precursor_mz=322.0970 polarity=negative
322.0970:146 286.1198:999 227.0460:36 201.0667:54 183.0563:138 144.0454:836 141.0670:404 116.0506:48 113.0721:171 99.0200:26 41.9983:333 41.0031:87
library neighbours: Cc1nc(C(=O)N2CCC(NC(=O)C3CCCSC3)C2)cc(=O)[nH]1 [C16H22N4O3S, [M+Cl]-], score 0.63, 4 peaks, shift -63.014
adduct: [M+Cl]-
candidate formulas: C10H20F3N3OS (-1.1 ppm), C7H19ClFN7O2 (+1.1 ppm), C15H17N3O3 (+2.1 ppm), C12H24ClF2NS (-3.5 ppm), C13H22NO4P (-3.6 ppm); 13 CHNOPSFCl formulas within 5 ppm
formula: C15H17N3O3
fragments: 286.1198 C15H16N3O3-; 201.0667 C11H9N2O2-; 183.0563 C11H7N2O-; 144.0454 C9H6NO-; 141.0670 C6H9N2O2-; 113.0721 C5H9N2O-; 41.9983 CNO-; 41.0031 C2HO-
neutral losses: ClH (hydrogen chloride) to 286.1198
diagnostic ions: 41.9983 = cyanate
smiles: CC(C)NC(=O)CNC(=O)c1ccnc(-c2ccco2)c1
instrument: Orbitrap ID-X, MSn scans merged into one pseudo-MS2
collision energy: NCE 15/20/40/60 merged
